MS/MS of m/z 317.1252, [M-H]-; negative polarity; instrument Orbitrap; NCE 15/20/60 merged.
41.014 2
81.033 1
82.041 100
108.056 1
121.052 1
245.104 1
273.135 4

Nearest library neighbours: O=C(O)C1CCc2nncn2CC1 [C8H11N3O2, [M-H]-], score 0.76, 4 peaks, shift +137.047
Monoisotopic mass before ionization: 318.1328
Elemental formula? C15H18N4O4
Putative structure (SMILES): COc1cc(OC)cc(C(C(=O)O)N2CCn3ncnc3C2)c1
Title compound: 2-(3,5-dimethoxyphenyl)-2-{5H,6H,7H,8H-[1,2,4]triazolo[1,5-a]pyrazin-7-yl}acetic acid
